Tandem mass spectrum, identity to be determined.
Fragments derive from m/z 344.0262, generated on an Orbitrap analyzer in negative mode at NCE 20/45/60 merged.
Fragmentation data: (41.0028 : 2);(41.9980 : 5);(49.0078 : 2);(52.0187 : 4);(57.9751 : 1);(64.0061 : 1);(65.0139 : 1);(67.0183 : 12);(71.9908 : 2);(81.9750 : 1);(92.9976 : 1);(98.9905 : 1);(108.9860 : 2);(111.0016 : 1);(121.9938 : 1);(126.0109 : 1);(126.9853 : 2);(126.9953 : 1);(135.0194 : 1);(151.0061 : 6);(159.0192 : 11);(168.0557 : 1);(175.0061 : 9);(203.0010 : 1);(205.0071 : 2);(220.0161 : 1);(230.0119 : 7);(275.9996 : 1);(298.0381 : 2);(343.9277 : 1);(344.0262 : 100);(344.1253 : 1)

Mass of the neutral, [M-H]- basis: 344.0262 + 1.0073 = 345.0335 Da
Taking C16H12ClN3O2S from the 55 candidates at 5 ppm (-1.2 ppm error, RDBE 12).
Fragment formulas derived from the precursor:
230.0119 C11H5ClN3O-, loss of C5H6OS
175.0061 C9H4ClN2-, loss of C7H7NO2S
159.0192 C8H3N2O2-, loss of C8H8ClNS
67.0183 C4H3O-, loss of C12H8ClN3OS
41.9980 CNO-, loss of C15H11ClN2OS; cyanate
These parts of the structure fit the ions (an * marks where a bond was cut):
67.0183 *c1ccco1
Match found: C16H12ClN3O2S / O=C(Nc1c2c(nn1-c1cccc(Cl)c1)CSC2)c1ccco1
